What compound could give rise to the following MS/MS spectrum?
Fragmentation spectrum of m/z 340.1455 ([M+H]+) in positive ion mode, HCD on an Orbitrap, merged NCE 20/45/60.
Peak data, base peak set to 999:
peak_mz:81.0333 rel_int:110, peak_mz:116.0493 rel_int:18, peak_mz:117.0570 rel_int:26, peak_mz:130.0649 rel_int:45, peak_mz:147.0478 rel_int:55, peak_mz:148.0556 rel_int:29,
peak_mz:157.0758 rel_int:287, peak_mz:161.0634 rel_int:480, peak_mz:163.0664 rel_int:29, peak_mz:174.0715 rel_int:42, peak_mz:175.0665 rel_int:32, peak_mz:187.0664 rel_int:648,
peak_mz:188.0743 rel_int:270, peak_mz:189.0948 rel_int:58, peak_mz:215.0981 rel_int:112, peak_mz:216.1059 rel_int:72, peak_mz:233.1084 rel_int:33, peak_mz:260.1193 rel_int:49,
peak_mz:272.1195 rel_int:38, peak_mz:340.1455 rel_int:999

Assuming [M+H]+, what neutral mass results? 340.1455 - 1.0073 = 339.1382 Da.
Accurate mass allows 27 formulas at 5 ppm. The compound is C19H18FN3O2 (-0.2 ppm, 12 rings plus double bonds).
The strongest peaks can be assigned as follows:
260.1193 C14H15FN3O+, loss of C5H4O
216.1059 C13H13FN2+, loss of C6H6NO2
215.0981 C13H12FN2+, loss of C6H7NO2
188.0743 C11H9FN2+, loss of C8H10NO2
187.0664 C11H8FN2+, loss of C8H11NO2
157.0758 C10H9N2+, loss of C9H10FNO2
147.0478 C9H6FN+, loss of C10H13N2O2
130.0649 C9H8N+, loss of C10H11FN2O2
81.0333 C5H5O+, loss of C14H14FN3O
Portions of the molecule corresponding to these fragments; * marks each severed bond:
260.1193 *NC(=O)C1CCCN1c1ccnc2c(F)cccc12
216.1059 *C1CCCN1c1ccnc2c(F)cccc12
215.0981 *C1CCCN1c1ccnc2c(F)cccc12
188.0743 *CCN(*)c1ccnc2c(F)cccc12
Structure: O=C(NCc1ccco1)C1CCCN1c1ccnc2c(F)cccc12 (C19H18FN3O2).
